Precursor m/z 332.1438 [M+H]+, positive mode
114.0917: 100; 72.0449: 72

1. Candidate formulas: C12H24F3N3S2 (+0.5 ppm), C17H21N3O2S (+3.2 ppm), C14H25ClF3NS (+5.1 ppm); 54 CHNOPSFCl formulas within 10 ppm
2. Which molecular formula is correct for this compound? C17H21N3O2S
3. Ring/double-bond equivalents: 9
4. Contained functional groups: amide, thioether, benzene ring, pyrimidine
5. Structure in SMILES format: Cc1c(-c2ccccc2)[nH]c(SCCCC(=O)N(C)C)nc1=O
6. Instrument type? Bruker timsTOF Pro 2
7. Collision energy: 60 eV
8. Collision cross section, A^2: 174.3
